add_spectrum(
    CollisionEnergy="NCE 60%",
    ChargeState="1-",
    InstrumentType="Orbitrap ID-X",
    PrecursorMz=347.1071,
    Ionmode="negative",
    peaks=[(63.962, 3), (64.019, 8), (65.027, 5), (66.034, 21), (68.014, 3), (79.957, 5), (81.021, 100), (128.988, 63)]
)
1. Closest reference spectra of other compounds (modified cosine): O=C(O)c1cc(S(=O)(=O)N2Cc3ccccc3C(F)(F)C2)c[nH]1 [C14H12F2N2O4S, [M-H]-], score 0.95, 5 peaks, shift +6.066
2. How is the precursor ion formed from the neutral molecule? [M-H]-
3. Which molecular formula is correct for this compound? C17H20N2O4S
4. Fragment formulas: 128.988 C4H3NO2S-, 81.021 C4H3NO-, 66.034 C4H4N-, 65.027 C4H3N-, 64.019 C4H2N-
5. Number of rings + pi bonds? 9
6. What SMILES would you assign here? O=C(O)c1cc(S(=O)(=O)N(Cc2ccccc2)C(C)C2CC2)c[nH]1
7. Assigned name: 4-[benzyl(1-cyclopropylethyl)sulfamoyl]-1H-pyrrole-2-carboxylic acid
